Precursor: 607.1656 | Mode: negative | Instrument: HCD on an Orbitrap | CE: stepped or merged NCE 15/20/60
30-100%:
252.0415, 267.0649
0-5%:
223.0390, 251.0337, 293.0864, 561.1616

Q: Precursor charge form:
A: [M+HCOO]-
Q: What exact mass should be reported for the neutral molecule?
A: 562.1686
Q: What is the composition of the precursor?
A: C28H31O15-
Q: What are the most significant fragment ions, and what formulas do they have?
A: 293.0864 C11H17O9-; 267.0649 C16H11O4-; 252.0415 C15H8O4-
Q: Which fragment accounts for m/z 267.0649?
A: C16H11O4-
Q: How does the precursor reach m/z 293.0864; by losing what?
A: C17H14O6
Q: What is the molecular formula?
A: C27H30O13
Q: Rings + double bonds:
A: 13
Q: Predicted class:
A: Isoflavonoids / Isoflavonoid O-glycosides
Q: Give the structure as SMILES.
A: COc1ccc(-c2coc3cc(OC4OC(COC5OCC(O)(CO)C5O)C(O)C(O)C4O)ccc3c2=O)cc1
Q: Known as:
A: 4'-Methoxy-7-[6-O-D-apio-beta-D-furanosyl-beta-D-glucopyranosyloxy]isoflavone
